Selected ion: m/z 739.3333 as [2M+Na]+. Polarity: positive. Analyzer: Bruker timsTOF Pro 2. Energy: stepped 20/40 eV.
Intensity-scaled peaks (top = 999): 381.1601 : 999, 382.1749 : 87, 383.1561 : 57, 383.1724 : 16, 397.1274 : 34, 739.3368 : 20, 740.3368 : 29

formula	C20H26N2O2S
